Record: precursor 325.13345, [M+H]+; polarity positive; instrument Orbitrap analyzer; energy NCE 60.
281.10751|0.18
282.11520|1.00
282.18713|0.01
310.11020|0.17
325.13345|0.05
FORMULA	C22H16N2O
SMILES	COc1ccc2[nH]c3c(-c4cccc5ccccc45)nccc3c2c1
